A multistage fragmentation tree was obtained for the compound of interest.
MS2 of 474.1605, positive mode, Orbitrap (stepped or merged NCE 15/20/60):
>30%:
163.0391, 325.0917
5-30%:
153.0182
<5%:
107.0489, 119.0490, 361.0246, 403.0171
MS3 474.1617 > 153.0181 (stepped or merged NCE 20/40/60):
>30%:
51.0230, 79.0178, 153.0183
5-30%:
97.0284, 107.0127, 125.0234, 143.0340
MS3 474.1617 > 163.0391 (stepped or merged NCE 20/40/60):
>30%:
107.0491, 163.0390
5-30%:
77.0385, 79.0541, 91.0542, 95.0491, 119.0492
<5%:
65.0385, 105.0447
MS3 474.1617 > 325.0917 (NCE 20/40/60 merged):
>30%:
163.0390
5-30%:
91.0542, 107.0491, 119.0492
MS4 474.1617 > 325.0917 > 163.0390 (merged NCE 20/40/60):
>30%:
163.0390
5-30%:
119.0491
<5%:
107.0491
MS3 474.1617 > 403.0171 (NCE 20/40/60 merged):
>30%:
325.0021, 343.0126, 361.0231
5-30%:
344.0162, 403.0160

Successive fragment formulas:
C20H28NO12+ -(C13H23NO8)-> C7H5O4+
C20H28NO12+ -(C11H21NO9)-> C9H7O3+
C20H28NO12+ -(C5H11NO4)-> C15H17O8+ -(C6H10O5)-> C9H7O3+
Adduct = [M+NH4]+
Formula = C20H24O12
Class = Phenylpropanoids and polyketides > Coumarins and derivatives > Coumarin glycosides
Smiles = O=c1ccc2ccc(OC3OC(COC4OCC(O)(CO)C4O)C(O)C(O)C3O)cc2o1
Name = apiosylskimmin
Reported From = Phlojodicarpus villosus, Angelica pubescens, Angelica decursiva
